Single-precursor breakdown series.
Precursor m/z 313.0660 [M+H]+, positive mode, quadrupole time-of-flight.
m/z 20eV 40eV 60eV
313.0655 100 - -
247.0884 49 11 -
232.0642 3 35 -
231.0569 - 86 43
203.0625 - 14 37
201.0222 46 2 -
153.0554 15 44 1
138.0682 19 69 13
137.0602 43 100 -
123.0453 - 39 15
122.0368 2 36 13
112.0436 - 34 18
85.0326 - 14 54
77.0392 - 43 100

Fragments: 201.0222 C8H9O4S+, 137.0602 C8H9O2+, 122.0368 C7H6O2+
Formula: C13H13FN2O4S
Smiles: COc1ccc(S(=O)(=O)Nc2ccc(F)cn2)cc1OC
